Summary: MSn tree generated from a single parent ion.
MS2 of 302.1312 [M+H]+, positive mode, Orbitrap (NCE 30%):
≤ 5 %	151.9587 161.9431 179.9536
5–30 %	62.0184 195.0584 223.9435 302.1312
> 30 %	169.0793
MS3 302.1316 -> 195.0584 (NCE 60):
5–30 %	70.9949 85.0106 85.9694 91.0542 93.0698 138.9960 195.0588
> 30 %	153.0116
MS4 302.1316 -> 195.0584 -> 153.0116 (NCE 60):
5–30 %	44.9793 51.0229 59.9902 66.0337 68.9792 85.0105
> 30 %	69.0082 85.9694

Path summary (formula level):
C16H20N3OS+ -(C7H9N)-> C9H11N2OS+ -(C3H6)-> C6H5N2OS+
1. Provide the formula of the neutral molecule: C16H19N3OS
2. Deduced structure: Cc1ccc(NC(=O)Nc2nc3c(s2)CC(C)CC3)cc1
3. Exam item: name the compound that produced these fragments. 1-(4-methylphenyl)-3-(6-methyl-4,5,6,7-tetrahydro-1,3-benzothiazol-2-yl)urea
